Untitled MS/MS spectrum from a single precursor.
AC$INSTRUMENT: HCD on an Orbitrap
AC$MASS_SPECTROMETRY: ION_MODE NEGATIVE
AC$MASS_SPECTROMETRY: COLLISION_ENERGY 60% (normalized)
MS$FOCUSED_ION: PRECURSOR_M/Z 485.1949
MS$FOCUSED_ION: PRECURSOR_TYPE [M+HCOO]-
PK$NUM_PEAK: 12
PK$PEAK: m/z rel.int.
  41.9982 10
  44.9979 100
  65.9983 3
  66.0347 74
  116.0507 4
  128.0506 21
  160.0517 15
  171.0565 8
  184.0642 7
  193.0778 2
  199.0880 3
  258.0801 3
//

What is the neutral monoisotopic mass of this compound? 440.1961. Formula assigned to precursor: C26H25N6O4-. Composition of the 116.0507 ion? C8H6N-. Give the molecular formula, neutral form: C25H24N6O2. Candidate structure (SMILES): COc1ccc2[nH]cc(CCNC(=O)c3nnn(Cc4ccccc4)c3-n3cccc3)c2c1.
